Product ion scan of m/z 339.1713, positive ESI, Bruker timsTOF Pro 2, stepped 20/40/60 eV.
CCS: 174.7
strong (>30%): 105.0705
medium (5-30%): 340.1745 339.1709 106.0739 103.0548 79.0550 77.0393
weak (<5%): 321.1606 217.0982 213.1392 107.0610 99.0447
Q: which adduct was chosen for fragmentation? [M+H]+. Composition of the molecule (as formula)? C20H22N2O3. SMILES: Cc1ccccc1CN(Cc1ccccn1)C(=O)C1CC(C(=O)O)C1.
